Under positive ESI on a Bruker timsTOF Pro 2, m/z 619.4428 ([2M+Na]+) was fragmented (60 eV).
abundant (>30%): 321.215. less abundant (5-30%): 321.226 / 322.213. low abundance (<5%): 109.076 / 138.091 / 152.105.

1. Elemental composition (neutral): C16H30N2O3
2. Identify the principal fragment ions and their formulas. 321.215 C16H30N2NaO3+, 152.105 C7H15NNaO+, 138.091 C8H12NO+
3. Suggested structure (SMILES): CCC1(CC)C(NC(=O)N2CCCC(CO)C2)CC1OC
